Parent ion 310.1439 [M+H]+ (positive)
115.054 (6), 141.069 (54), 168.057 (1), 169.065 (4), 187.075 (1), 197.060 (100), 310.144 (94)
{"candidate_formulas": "C19H19NO3 (+0.4 ppm), C9H17F2N7O3 (+1.7 ppm), C12H19N7OS (-1.8 ppm), C7H19F4N7S (+2.4 ppm), C11H23N3O5S (+2.5 ppm); 17 CHNOPSFCl formulas within 5 ppm", "formula": "C19H19NO3", "fragments": "197.060 C13H9O2+; 169.065 C12H9O+; 141.069 C11H9+", "smiles": "O=C(c1ccc(Oc2ccccc2)cc1)N1C2CCC1COC2", "instrument": "Orbitrap ID-X", "collision_energy": "stepped or merged NCE 15/20/30/60"}
